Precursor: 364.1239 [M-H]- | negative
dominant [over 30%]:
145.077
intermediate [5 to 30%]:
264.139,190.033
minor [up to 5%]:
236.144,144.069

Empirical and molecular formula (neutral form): C19H19N5OS. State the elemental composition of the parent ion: C19H18N5OS-. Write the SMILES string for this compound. Cc1cc(C)cc(-n2nnnc2SC2CCN(c3ccccc3)C2=O)c1. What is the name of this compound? 3-{[1-(3,5-dimethylphenyl)-1H-1,2,3,4-tetrazol-5-yl]sulfanyl}-1-phenylpyrrolidin-2-one. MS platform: Bruker timsTOF Pro 2. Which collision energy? 20/40/60 eV combined. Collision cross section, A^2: 178.9.
